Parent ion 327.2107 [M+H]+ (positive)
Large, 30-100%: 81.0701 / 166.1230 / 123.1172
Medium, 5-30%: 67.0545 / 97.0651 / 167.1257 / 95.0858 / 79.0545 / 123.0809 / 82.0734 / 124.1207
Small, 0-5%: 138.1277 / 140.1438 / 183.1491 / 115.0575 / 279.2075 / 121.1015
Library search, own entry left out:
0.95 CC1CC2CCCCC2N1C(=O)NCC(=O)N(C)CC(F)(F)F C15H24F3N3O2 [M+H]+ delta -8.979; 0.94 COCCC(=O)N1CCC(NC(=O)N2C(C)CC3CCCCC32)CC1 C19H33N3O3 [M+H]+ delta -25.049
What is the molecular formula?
C17H30N2O2S
Predicted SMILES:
C1(CNC(=O)N2C(C)CC3CCCCC32)(SC)CCOCC1
Instrument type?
Bruker timsTOF Pro 2
Collision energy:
40 eV
CCS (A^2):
181.0
